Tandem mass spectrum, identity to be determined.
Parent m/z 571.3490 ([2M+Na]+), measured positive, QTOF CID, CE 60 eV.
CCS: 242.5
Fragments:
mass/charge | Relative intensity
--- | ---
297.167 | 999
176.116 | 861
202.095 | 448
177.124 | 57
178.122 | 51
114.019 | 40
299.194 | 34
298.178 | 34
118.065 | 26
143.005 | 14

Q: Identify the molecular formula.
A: C15H22N4O
Q: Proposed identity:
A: N-[1-(butan-2-yl)-5-methyl-1H-pyrazol-3-yl]-3,5-dimethyl-1H-pyrrole-2-carboxamide
Q: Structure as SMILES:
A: CCC(C)n1nc(NC(=O)c2[nH]c(C)cc2C)cc1C
